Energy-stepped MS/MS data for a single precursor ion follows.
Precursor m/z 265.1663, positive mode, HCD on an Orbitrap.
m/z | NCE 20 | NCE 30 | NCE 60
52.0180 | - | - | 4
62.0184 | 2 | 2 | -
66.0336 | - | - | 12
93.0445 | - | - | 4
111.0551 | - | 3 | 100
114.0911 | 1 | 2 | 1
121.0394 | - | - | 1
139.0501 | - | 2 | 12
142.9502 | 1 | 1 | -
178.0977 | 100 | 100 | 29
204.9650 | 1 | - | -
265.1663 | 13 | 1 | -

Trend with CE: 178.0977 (C9H12N3O+) dominant early, 111.0551 (C5H7N2O+) dominant late.
Q: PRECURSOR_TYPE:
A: [M+H]+
Q: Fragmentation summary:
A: 178.0977 C9H12N3O+, 111.0551 C5H7N2O+, 66.0336 C4H4N+
Q: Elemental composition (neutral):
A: C13H20N4O2
Q: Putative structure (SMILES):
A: Cc1cnc(C(=O)N(C)CCN2CCOCC2)cn1
Q: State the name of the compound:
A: N,5-dimethyl-N-[2-(morpholin-4-yl)ethyl]pyrazine-2-carboxamide
